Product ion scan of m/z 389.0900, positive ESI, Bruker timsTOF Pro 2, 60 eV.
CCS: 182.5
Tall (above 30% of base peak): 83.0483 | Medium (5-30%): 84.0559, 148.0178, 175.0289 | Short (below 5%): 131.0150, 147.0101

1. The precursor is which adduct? [M+H]+
2. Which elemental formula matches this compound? C15H15F3N4O3S
3. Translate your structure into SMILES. n1(C)nncc1S(=O)(=O)N1CC=C(c2cccc(OC(F)(F)F)c2)CC1
4. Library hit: 1-[(1-methyl-1H-1,2,3-triazol-5-yl)sulfonyl]-4-[3-(trifluoromethoxy)phenyl]-1,2,3,6-tetrahydropyridine
